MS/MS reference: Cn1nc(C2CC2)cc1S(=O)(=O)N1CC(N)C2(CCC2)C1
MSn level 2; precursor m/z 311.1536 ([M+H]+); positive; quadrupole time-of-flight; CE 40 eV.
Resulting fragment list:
  peak_mz intensity       ion
=============================
  77.0386         9     C6H5+
  80.0503       100    C5H6N+
  81.0440         4   C4H5N2+
  81.0585         7    C5H7N+
  81.0699        28     C6H9+
  82.0654        10    C5H8N+
  93.0580         9    C6H7N+
  95.0606        10   C5H7N2+
 108.0815         6   C7H10N+
 109.0763        27   C6H9N2+
 110.0972         5   C7H12N+
 121.0763        25   C7H9N2+
 122.0843        16  C7H10N2+
 123.0919        18  C7H11N2+
 137.0727        64
 141.0476         3  C6H9N2S+
 185.0383         4 C7H9N2O2S+
 187.0540        22 C7H11N2O2S+
 214.0639         3 C8H12N3O2S+
 294.1263         3 C14H20N3O2S+
